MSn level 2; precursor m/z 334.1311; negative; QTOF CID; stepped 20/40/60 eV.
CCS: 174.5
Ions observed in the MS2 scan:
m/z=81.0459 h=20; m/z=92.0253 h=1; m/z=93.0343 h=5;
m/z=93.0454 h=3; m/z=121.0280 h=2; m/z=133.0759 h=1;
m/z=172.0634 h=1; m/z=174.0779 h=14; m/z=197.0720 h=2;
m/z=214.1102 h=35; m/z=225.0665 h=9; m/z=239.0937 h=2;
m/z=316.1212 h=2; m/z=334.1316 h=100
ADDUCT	[M-H]-
FORMULA	C18H17N5O2
GROUPS	amide; benzene ring; pyridine
SMILES	O=C(NCc1nncn1C1CC1)c1ccccc1Oc1cccnc1
